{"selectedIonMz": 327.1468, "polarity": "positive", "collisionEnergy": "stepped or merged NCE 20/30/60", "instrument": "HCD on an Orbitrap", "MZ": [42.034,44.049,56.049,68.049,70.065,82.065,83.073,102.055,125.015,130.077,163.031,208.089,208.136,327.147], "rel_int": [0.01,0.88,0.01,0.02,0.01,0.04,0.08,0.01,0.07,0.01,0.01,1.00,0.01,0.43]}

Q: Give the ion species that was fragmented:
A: [M+H]+
Q: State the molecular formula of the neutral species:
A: C16H23ClN2O3
Q: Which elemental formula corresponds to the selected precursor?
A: C16H24ClN2O3+
Q: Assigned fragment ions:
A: 208.089 C12H15ClN+; 125.015 C7H6Cl+; 83.073 C5H9N+; 82.065 C5H8N+; 44.049 C2H6N+
Q: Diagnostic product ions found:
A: 125.015 = chlorobenzyl
Q: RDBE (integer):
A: 6
Q: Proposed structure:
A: COC(=O)NCCOC(c1cccc(Cl)c1)C1CCCNC1
